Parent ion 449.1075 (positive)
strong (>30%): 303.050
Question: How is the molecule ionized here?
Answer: [M+H]+
Question: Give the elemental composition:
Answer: C21H20O11
Question: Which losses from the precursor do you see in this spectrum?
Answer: C6H10O4 (an anhydro-deoxyhexose) to 303.050
Question: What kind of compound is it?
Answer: Flavonoids
Question: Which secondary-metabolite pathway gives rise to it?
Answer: Shikimates and Phenylpropanoids; Flavonoids
Question: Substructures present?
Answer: phenol, alcohol, glycoside, benzene ring
Question: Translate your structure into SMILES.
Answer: CC1OC(Oc2cc(O)c3c(=O)c(O)c(-c4ccc(O)c(O)c4)oc3c2)C(O)C(O)C1O
Question: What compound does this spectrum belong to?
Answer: Vincetoxicoside B
Question: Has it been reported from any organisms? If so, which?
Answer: Hypericum japonicum, Arabidopsis thaliana
Question: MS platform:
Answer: Orbitrap ID-X
Question: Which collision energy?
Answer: NCE 20
